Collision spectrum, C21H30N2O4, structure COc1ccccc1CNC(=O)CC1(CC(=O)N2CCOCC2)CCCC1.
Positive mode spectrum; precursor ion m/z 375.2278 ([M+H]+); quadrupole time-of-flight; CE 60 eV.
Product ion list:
m/z 210.150 20, 121.066 31, 114.056 42, 109.066 11, 95.087 10, 91.055 100, 88.077 18, 81.071 10.
CCS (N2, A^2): 191.9
